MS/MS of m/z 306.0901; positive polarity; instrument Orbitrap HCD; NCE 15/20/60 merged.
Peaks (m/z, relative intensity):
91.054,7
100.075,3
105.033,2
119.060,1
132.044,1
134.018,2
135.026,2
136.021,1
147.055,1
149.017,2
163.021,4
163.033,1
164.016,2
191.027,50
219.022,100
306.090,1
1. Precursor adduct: [M+H]+
2. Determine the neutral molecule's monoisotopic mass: 305.0834
3. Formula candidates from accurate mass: C9H16ClN7OS (+0.9 ppm), C8H16N7O2PS (+1.5 ppm), C14H15N3O3S (-1.9 ppm), C9H18F2NO6P (-3.8 ppm), C7H21ClN5O2PS (-4.5 ppm); 26 CHNOPSFCl formulas within 5 ppm
4. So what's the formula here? C14H15N3O3S
5. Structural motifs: amide, thioether, morpholine, furan
6. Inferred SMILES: O=C(CSc1ccc(-c2ccco2)nn1)N1CCOCC1
